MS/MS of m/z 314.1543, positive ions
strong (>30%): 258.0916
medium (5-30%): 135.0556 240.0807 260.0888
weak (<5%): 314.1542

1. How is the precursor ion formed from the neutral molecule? [M+H]+
2. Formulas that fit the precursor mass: C14H23N3O3S (+3.2 ppm), C17H19F4N (+5.3 ppm), C9H24ClN7OS (+6.0 ppm), C8H24N7O2PS (+6.5 ppm); 33 CHNOPSFCl formulas within 10 ppm
3. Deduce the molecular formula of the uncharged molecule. C14H23N3O3S
4. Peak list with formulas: 258.0916 C10H16N3O3S+; 240.0807 C10H14N3O2S+; 135.0556 C7H7N2O+
5. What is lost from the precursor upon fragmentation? C4H8 (butene) to 258.0916
6. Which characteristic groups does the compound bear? amide, sulfone, pyrazole
7. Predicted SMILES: CC(C)(C)n1nc(C(=O)NCCS(C)(=O)=O)cc1C1CC1
8. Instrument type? Bruker timsTOF Pro 2
9. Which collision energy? 20 eV
10. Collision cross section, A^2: 174.2
